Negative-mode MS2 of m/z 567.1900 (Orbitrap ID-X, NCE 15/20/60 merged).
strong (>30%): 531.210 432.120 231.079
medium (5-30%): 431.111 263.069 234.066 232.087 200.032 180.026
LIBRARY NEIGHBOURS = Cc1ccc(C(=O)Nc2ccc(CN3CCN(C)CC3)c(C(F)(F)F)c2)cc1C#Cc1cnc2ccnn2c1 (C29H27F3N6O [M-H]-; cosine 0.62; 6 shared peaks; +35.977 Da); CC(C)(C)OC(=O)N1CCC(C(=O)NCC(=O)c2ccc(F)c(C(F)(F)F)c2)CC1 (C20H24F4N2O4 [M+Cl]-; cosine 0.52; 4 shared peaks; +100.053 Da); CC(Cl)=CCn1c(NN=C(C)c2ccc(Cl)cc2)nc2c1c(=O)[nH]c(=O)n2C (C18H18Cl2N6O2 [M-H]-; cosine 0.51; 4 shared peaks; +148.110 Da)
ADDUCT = [M+Cl]-
FORMULA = C29H27F3N6O
FRAGMENTS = 531.210 C29H26F3N6O-, 263.069 C15H10F3O-, 232.087 C15H10N3-
GROUPS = amide; tertiary amine; benzene ring; pyridine; piperazine; pyrazole; trifluoromethyl
SMILES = Cc1ccc(C(=O)Nc2ccc(CN3CCN(C)CC3)c(C(F)(F)F)c2)cc1C#Cc1cnc2[nH]ncc2c1
